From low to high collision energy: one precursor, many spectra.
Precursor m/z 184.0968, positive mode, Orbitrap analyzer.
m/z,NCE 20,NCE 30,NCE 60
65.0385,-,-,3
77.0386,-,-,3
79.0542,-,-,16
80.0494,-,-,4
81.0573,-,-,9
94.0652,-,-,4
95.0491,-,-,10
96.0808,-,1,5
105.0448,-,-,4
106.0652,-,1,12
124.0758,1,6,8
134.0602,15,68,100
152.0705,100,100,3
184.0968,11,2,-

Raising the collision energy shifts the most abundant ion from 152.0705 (C8H10NO2+) to 134.0602 (C8H8NO+).
Name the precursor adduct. [M+H]+. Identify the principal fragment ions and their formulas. 152.0705 C8H10NO2+; 134.0602 C8H8NO+; 106.0652 C7H8N+. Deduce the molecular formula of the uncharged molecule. C9H13NO3. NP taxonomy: Alkaloids / Nicotinic acid alkaloids. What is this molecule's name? Ginkgotoxin. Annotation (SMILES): COCc1c(CO)cnc(C)c1O. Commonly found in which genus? Ginkgo.
